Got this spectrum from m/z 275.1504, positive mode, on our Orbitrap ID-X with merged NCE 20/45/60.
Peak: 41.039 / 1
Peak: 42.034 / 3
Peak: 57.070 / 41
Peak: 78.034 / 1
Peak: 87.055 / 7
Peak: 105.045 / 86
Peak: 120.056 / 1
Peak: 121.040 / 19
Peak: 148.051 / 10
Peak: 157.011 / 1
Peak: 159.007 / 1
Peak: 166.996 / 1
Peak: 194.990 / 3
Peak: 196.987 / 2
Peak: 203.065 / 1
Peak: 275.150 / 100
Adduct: [M+H]+
Candidate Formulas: C14H18N4O2 (+0.5 ppm), C9H21F3N4S (-2.8 ppm), C9H19ClN8 (+3.7 ppm); 7 CHNOPSFCl formulas within 5 ppm
Formula: C14H18N4O2
Fragments: 148.051 C7H6N3O+; 57.070 C4H9+; 42.034 C2H4N+
Smiles: CC(NC(=O)C(C)(C)C)c1nc(-c2ccncc2)no1
